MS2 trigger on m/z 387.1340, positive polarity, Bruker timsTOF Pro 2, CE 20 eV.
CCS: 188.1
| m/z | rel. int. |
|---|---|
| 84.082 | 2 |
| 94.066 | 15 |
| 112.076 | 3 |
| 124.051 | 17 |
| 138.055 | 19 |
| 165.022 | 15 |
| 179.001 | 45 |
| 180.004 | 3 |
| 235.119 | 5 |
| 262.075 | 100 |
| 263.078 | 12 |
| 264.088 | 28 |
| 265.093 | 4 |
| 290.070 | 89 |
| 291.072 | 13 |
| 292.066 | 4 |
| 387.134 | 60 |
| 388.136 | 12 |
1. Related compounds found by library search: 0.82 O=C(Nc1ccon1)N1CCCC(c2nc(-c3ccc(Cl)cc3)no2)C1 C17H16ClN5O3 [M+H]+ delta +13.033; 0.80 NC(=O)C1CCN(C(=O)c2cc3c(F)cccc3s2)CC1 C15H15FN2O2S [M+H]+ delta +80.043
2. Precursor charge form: [M+H]+
3. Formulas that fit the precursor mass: C12H24Cl2F4N4O (+1.0 ppm), C18H19ClN6O2 (+2.4 ppm), C15H23Cl2F3N4 (+4.0 ppm), C18H16F2N6O2 (-9.2 ppm); 140 CHNOPSFCl formulas within 10 ppm
4. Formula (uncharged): C18H19ClN6O2
5. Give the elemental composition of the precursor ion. C18H20ClN6O2+
6. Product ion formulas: 290.070 C14H13ClN3O2+; 262.075 C13H13ClN3O+; 179.001 C8H4ClN2O+; 124.051 C5H6N3O+; 94.066 C6H8N+
7. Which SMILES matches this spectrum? Cn1cc(NC(=O)N2CCCC(c3nc(-c4ccc(Cl)cc4)no3)C2)cn1
